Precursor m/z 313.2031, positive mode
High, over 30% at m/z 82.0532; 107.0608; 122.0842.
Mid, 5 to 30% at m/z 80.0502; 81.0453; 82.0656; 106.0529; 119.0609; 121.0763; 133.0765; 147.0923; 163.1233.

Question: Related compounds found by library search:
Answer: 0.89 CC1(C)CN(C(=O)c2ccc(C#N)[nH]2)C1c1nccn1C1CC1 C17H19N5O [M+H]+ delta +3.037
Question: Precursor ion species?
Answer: [M+H]+
Question: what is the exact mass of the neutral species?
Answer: 312.1950
Question: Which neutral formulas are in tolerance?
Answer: C18H24N4O (+2.6 ppm), C12H26F2N4O3 (-4.7 ppm), C13H30FN2O3P (-6.4 ppm), C17H28O5 (+6.9 ppm); 19 CHNOPSFCl formulas within 10 ppm
Question: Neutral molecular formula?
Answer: C18H24N4O
Question: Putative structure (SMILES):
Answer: CC1CC(C#N)(C(=O)N2CC(C)(C)C2c2nccn2C2CC2)C1
Question: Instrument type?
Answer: Bruker timsTOF Pro 2
Question: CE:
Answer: 60 eV
Question: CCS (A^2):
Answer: 175.4
